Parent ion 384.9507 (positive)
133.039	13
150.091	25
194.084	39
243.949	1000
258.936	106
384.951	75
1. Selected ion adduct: [M+H]+
2. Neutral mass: 383.9429
3. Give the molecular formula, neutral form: C13H9IN2O2S
4. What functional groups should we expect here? benzene ring; pyridine
5. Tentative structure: O=S(=O)(c1ccccc1)n1c(I)cc2cccnc21
6. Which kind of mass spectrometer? Orbitrap ID-X
7. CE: 30% (normalized)
